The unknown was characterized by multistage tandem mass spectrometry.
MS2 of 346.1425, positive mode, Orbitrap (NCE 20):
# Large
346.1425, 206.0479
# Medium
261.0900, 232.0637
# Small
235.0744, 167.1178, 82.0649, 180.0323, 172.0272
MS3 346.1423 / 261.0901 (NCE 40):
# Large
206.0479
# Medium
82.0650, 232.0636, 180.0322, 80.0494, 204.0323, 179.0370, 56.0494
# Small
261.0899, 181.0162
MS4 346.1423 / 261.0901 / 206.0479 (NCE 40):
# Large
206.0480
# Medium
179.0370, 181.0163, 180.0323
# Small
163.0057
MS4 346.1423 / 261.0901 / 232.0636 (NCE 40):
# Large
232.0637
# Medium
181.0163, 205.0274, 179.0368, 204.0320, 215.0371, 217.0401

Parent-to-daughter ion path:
C17H21ClN5O+, minus C4H7NO gives C13H14ClN4+, minus C3H5N gives C10H9ClN3+
C17H21ClN5O+, minus C4H7NO gives C13H14ClN4+, minus CH3N gives C12H11ClN3+
Adduct	[M+H]+
Formula	C17H20ClN5O
Smiles	c1c(Cl)cnc2nc(N3CCN(CC(=O)NC4CC4)CC3)ccc12
Name	2-[4-(6-chloro-1,8-naphthyridin-2-yl)piperazin-1-yl]-N-cyclopropylacetamide
